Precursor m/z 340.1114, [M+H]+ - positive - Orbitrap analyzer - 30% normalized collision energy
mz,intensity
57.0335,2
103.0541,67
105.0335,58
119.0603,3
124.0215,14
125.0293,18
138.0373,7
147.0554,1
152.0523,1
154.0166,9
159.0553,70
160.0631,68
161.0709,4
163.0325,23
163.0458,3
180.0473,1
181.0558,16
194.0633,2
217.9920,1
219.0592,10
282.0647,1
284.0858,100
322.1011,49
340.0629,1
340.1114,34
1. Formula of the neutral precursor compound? C18H17N3O2S
2. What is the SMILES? CCC(=O)Nc1ccc(SCc2nnc(-c3ccccc3)o2)cc1
3. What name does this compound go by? N-(4-{[(5-PHENYL-1,3,4-OXADIAZOL-2-YL)METHYL]SULFANYL}PHENYL)PROPANAMIDE
